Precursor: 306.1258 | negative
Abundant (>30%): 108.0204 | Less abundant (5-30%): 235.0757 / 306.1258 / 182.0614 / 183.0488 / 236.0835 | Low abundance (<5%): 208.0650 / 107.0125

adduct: [M-H]-
formula: C18H17N3O2
smiles: c1(NC(=O)c2cccc3ccccc23)cnn(C2CCOC2)c1
instrument: Orbitrap ID-X
collision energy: NCE 45
